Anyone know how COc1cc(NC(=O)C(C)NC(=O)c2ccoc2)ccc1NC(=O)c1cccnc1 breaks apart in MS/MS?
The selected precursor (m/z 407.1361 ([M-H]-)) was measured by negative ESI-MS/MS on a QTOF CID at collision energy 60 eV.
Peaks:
Mass | 254.057 | 236.046 | 227.069 | 210.068 | 175.015 | 159.021 | 149.035 | 121.041
Abundance | 0.11 | 0.05 | 0.15 | 0.02 | 0.40 | 0.03 | 0.04 | 1.00
